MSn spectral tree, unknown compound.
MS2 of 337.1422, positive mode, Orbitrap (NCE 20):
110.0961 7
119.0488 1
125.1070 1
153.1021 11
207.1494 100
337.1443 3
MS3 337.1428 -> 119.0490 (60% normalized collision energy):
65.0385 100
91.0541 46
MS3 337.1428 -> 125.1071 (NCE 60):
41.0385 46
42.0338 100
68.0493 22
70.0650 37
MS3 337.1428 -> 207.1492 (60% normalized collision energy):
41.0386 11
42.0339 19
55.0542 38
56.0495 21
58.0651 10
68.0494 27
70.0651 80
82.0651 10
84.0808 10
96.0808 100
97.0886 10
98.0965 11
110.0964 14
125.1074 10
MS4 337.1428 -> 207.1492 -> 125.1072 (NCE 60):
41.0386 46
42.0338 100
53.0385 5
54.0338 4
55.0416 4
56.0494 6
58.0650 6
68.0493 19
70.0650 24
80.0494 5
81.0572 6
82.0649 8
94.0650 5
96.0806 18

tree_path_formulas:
C16H22ClN4O2+ -(C8H15ClN4O)-> C8H7O+
C16H22ClN4O2+ -(C9H9ClN2O2)-> C7H13N2+
C16H22ClN4O2+ -(C4H3ClN2O)-> C12H19N2O+ -(C5H6O)-> C7H13N2+
1. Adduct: [M+H]+
2. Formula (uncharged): C16H21ClN4O2
3. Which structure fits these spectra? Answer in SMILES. O=C1C(N2CCC(Oc3ncc(Cl)cn3)CC2)CCN1C1CC1
